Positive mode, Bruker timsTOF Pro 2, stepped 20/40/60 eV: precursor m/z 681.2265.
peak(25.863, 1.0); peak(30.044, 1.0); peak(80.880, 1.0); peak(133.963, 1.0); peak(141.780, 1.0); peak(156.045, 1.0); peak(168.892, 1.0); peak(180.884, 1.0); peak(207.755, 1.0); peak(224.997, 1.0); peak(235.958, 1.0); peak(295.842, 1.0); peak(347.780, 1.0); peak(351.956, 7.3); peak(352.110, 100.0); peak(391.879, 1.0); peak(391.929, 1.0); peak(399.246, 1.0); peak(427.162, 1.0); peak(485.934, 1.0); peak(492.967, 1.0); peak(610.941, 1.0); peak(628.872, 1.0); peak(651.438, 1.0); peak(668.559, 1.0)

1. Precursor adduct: [2M+Na]+
2. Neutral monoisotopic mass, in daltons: 329.1198
3. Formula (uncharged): C17H19N3O2S
4. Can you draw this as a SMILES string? CC1CC1C(=O)NCCC(=O)Nc1cccc(-c2nccs2)c1
